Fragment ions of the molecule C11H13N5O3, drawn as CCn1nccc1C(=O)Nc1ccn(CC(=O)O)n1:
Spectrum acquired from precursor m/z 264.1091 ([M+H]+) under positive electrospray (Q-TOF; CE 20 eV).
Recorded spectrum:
Large (>30%): 264.110 246.099 97.076 218.068. Medium (5-30%): 142.062 218.104 95.024 236.078 123.056 122.035 168.041.
